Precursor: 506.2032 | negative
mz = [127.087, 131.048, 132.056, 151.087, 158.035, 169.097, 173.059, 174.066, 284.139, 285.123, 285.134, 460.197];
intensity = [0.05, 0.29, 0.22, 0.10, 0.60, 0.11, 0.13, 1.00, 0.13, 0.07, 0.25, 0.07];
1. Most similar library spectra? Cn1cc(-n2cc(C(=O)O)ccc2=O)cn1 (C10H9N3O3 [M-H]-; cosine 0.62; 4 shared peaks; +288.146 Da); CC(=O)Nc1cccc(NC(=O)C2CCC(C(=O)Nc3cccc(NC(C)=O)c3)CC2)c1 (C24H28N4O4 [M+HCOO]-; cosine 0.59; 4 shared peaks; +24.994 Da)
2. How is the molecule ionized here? [M+HCOO]-
3. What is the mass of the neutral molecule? 461.2063
4. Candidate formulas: C25H30ClF2N3O (+1.0 ppm), C24H30F2N3O2P (+1.4 ppm), C25H27N5O4 (-2.8 ppm), C19H31F4NO7 (+2.9 ppm); 82 CHNOPSFCl formulas within 5 ppm
5. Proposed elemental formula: C25H27N5O4
6. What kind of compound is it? Oxadiazoles
7. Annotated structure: C1C(c2nc(-c3ccc(NC(C)=O)cc3)no2)CCCN1C(=O)Cc1ccc(NC(C)=O)cc1
8. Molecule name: N-[4-(5-{1-[2-(4-ACETAMIDOPHENYL)ACETYL]PIPERIDIN-3-YL}-1,2,4-OXADIAZOL-3-YL)PHENYL]ACETAMIDE
9. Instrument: Orbitrap ID-X, MSn scans merged into one pseudo-MS2
10. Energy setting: stepped or merged NCE 15/20/40/60
